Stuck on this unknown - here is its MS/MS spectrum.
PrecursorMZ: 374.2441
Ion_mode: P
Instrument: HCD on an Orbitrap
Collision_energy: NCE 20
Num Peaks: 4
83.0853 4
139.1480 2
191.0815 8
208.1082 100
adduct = [M+H]+
formula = C21H31N3O3
smiles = COc1ccc2c(c1)n(CCN)c(=O)n2C(=O)C1CC(C)CCC1C(C)C
